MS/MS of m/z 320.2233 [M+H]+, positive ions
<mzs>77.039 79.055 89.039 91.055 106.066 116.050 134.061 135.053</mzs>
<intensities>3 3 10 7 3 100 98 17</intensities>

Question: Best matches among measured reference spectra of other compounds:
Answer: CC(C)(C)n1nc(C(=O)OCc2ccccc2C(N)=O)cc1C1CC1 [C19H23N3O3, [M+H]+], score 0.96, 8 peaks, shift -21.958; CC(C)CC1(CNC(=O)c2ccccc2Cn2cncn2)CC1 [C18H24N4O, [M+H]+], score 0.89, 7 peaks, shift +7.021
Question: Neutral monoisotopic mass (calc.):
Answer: 319.2147
Question: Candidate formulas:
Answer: C19H29NO3 (+4.0 ppm), C16H33NO3S (-6.6 ppm), C14H27F2N5O (-7.3 ppm); 11 CHNOPSFCl formulas within 10 ppm
Question: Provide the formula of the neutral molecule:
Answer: C19H29NO3
Question: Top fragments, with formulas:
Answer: 134.061 C8H8NO+, 116.050 C8H6N+, 106.066 C7H8N+, 91.055 C7H7+, 89.039 C7H5+, 79.055 C6H7+
Question: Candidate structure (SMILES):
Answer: CC(NC(=O)c1ccccc1COC1CCOCC1)C(C)(C)C
Question: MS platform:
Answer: Bruker timsTOF Pro 2
Question: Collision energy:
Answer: 60 eV
